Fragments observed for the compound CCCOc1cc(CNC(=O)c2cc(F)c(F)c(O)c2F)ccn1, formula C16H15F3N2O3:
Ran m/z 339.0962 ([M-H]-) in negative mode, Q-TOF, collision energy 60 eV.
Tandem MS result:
78.9993 ... 351, 97.9975 ... 56, 99.0051 ... 369, 106.9941 ... 186, 118.0033 ... 52, 119.0250 ... 36, 125.9924 ... 51, 127.0009 ... 1000, 129.0156 ... 28, 145.9984 ... 221, 147.0066 ... 701, 154.0109 ... 31, 172.0005 ... 27, 182.0067 ... 29, 204.0260 ... 31, 220.0208 ... 50, 232.0230 ... 22, 247.0316 ... 26, 275.0282 ... 24
CCS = 185.2
